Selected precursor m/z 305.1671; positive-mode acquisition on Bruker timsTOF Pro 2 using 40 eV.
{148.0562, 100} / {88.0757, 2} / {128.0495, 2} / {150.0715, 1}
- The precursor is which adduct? [M+H]+
- Formula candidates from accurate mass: C17H21FN2O2 (+3.7 ppm), C20H20N2O (+7.4 ppm), C15H29O2PS (-9.1 ppm); 27 CHNOPSFCl formulas within 10 ppm
- Determine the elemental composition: C17H21FN2O2
- Groups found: amide, benzene ring, indole, aryl fluoride
- Propose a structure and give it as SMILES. CC(C)OC1CC(NC(=O)Cc2c[nH]c3cc(F)ccc23)C1
